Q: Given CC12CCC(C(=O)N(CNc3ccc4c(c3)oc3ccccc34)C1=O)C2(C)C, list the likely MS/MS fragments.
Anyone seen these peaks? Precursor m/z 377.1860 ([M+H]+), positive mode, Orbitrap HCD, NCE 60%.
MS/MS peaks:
[(109.1012 3) "C8H13+"; (139.0545 3) "C11H7+"; (141.0700 4) "C11H9+"; (168.0571 43) "C12H8O+"; (169.0649 13) "C12H9O+"; (196.0757 100) "C13H10NO+"]
